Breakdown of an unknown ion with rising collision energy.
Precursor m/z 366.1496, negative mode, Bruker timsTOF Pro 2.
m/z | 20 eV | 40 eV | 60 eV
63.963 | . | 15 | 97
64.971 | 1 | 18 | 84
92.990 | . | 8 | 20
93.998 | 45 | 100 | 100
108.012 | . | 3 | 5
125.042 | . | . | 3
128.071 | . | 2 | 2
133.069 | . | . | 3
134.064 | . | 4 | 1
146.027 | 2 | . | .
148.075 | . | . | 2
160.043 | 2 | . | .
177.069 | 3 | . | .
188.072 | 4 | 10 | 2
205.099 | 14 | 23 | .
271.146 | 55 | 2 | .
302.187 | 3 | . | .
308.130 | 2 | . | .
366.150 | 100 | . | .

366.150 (C17H24N3O4S-) dominates at low energy and 93.998 (CH4NO2S-) at high energy.
Question: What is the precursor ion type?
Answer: [M-H]-
Question: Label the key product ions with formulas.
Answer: 271.146 C16H19N2O2-, 205.099 C11H13N2O2-, 93.998 CH4NO2S-, 92.990 CH3NO2S-, 64.971 HO2S-, 63.963 O2S-
Question: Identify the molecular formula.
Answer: C17H25N3O4S
Question: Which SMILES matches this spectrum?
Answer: CNS(=O)(=O)CC1CCCN1C(=O)C(C)NC(=O)c1cccc(C)c1
Question: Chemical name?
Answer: 3-methyl-N-(1-{2-[(methylsulfamoyl)methyl]pyrrolidin-1-yl}-1-oxopropan-2-yl)benzamide
